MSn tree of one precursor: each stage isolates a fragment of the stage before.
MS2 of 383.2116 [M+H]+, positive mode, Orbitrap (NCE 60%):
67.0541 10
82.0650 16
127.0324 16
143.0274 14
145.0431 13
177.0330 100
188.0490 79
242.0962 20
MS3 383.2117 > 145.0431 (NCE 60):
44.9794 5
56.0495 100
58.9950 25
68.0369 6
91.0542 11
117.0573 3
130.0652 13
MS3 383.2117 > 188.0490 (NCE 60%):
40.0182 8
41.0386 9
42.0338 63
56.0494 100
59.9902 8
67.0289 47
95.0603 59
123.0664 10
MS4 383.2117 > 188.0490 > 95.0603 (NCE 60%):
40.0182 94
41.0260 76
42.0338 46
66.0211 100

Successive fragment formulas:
C18H31N4O3S+ -(C13H22N2O2)-> C5H9N2OS+
C18H31N4O3S+ -(C12H21NO)-> C6H10N3O2S+ -(CH3NO2S)-> C5H7N2+
{"formula": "C18H30N4O3S", "smiles": "CCn1cnc(S(=O)(=O)N2CCC(C(=O)NC3CCCCCC3)CC2)c1"}
